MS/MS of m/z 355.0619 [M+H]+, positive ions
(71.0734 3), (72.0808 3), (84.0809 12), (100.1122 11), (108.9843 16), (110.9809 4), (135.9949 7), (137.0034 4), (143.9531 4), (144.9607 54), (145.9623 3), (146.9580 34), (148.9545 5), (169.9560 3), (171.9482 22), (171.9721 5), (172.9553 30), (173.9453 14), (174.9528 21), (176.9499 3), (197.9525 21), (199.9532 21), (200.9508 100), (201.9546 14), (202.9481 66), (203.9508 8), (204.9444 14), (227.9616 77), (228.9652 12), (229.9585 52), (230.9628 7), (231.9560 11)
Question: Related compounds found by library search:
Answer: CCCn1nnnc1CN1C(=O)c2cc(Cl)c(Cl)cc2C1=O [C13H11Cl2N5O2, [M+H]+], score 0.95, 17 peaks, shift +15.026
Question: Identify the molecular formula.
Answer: C16H16Cl2N2O3
Question: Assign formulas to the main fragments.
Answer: 227.9616 C9H4Cl2NO2+, 200.9508 C8H3Cl2O2+, 144.9607 C6H3Cl2+
Question: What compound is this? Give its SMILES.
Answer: CCN(CC(=C)C)C(=O)CN1C(=O)c2cc(Cl)c(Cl)cc2C1=O
Question: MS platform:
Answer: Bruker timsTOF Pro 2
Question: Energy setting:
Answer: 60 eV
Question: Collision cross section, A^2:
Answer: 178.3
